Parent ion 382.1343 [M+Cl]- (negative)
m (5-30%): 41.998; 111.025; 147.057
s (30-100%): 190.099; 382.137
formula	C18H22FN3O3
fragments	190.099 C10H12N3O-, 147.057 C8H7N2O-, 41.998 CNO-
diagnostic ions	41.998 = cyanate
smiles	C1C(Cn2ccnc2)CC(NC(=O)CCOc2ccccc2F)C1O
instrument	Orbitrap ID-X
collision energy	merged NCE 15/20/60
